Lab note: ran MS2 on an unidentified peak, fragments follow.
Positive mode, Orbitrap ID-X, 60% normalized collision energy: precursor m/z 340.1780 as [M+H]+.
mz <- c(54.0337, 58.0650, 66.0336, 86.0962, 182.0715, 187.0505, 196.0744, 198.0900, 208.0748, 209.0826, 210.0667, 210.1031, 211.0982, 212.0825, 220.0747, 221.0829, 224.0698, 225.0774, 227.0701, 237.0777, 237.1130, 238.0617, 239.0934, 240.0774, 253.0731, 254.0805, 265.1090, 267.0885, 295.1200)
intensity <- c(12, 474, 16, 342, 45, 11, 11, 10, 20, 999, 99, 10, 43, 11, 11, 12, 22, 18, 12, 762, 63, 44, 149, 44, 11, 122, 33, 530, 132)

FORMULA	C18H21N5O2
SMILES	CN(C)CCCNc1ccn2ncc(-c3ccc4c(c3)OCO4)c2n1
NAME	RET-IN-3
